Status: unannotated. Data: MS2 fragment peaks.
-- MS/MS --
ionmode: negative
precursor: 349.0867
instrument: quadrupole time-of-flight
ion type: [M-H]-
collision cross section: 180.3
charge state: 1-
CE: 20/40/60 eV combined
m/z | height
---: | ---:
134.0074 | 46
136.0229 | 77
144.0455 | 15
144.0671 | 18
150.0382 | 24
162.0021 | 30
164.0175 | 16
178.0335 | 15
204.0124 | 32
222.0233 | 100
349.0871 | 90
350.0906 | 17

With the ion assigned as [M-H]-, the free molecule has mass 349.0867 + 1.0073 = 350.0940.
Of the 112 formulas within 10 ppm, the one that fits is C16H18N2O5S (+1.0 ppm, RDBE 9).
Breaking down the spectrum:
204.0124 C10H6NO2S-, loss of C6H11NO3
162.0021 C8H4NOS-, loss of C8H13NO4
150.0382 C8H8NS-, loss of C8H9NO5
136.0229 C7H6NS-, loss of C9H11NO5
134.0074 C7H4NS-, loss of C9H13NO5
Hence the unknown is O=C(O)CC1CN(C(=O)CN2C(=O)CSc3ccccc32)CCO1, corresponding to C16H18N2O5S.
Mirror-image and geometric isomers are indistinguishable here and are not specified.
